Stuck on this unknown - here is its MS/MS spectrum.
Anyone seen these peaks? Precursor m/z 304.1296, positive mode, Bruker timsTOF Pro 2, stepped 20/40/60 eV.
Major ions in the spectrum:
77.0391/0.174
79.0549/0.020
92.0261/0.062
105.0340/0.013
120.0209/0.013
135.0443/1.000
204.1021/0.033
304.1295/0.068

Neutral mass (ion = [M+H]+): 304.1296 - 1.0073 = 303.1223 Da.
37 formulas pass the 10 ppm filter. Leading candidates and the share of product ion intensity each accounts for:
C15H17N3O4 +1.4 ppm, 100%
C10H18ClN7O2 +4.2 ppm, 100%
C9H18N7O3P +4.8 ppm, 100%
C15H18ClN5 -9.1 ppm, 100%
The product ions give C15H17N3O4 and C15H18ClN5 the same support; formula: C15H17N3O4 (+1.4 ppm, RDBE 9).
Reading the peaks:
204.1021 C12H14NO2+, loss of C3H4N2O2
135.0443 C8H7O2+, loss of C7H11N3O2; methylenedioxybenzyl or methoxybenzoyl
77.0391 C6H5+, loss of C9H13N3O4; phenyl
Cleaved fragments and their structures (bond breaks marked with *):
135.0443 *C(=O)c1ccccc1OC
77.0391 *c1ccccc1*
Identified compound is 2-methoxy-N-[(3S,4S)-4-(1H-pyrazol-4-yloxy)oxolan-3-yl]benzamide; C15H17N3O4; COc1ccccc1C(=O)NC1COCC1Oc1cn[nH]c1
